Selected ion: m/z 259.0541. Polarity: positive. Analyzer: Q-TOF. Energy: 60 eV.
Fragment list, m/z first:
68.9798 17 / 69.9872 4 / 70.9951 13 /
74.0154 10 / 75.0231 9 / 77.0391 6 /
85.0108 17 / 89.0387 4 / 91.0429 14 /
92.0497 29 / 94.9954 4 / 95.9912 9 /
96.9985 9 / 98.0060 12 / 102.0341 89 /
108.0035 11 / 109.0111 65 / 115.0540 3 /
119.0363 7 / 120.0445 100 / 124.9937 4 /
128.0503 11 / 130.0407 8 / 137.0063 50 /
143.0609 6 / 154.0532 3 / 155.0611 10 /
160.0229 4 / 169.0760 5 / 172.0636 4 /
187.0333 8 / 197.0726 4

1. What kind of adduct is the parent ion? [M+H]+
2. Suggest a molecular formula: C13H10N2O2S
3. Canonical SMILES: Cc1oncc1-c1csc(-c2ccccc2O)n1
